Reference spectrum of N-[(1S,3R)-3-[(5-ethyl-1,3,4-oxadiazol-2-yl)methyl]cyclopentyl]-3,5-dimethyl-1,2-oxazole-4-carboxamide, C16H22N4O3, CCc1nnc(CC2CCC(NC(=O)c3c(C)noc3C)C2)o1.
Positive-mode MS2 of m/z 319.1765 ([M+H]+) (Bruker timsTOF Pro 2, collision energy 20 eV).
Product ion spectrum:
mz	I(rel)	Annotation
82.030	4	C4H4NO+
124.040	57	C6H6NO2+
126.092	12	C7H12NO+
179.118	79	C10H15N2O+
194.093	9	C9H12N3O2+
196.145	4	C10H18N3O+
222.124	60	C11H16N3O2+
319.177	100	C16H23N4O3+
